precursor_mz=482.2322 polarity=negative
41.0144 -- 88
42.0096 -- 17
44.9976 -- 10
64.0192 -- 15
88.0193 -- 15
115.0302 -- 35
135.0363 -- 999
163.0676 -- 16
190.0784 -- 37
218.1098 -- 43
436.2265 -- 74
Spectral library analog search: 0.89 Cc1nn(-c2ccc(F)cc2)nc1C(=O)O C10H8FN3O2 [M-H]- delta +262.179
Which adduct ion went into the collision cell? [M+HCOO]-
Which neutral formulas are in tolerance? C23H28FN7O (+0.1 ppm), C25H32ClN5 (-1.4 ppm), C21H38F2NO2PS (+2.5 ppm), C18H28F5N7 (+3.1 ppm), C15H35N9O2S2 (-3.5 ppm); 47 CHNOPSFCl formulas within 5 ppm
Best-fit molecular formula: C23H28FN7O
Assign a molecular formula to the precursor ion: C24H29FN7O3-
Proposed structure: CC(C)(C)c1ccc(NC(=O)N2CCN(Cc3nnnn3-c3ccc(F)cc3)CC2)cc1
Which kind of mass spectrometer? Orbitrap ID-X, MSn scans merged into one pseudo-MS2
Energy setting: stepped or merged NCE 15/20/40/60
